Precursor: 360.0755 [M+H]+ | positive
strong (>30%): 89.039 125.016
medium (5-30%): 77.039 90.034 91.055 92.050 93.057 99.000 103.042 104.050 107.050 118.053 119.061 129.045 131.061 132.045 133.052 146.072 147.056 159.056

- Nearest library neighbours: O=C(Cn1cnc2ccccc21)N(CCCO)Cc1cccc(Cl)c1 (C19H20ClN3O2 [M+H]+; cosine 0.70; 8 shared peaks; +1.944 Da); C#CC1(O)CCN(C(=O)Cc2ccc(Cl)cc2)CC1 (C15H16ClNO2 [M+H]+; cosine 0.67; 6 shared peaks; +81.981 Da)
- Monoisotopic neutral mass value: 359.0673
- Which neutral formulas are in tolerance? C13H21ClF2NO2PS (-1.4 ppm), C17H14ClN3O4 (+2.6 ppm), C22H14ClNO2 (-8.6 ppm); 120 CHNOPSFCl formulas within 10 ppm
- Write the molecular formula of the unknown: C17H14ClN3O4
- Connectivity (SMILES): Cc1c(Cl)cccc1OCC(=O)Nc1cccc(-c2noc(=O)[nH]2)c1
- Which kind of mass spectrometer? Bruker timsTOF Pro 2
- Which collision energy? 60 eV
- Collision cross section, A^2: 208.2
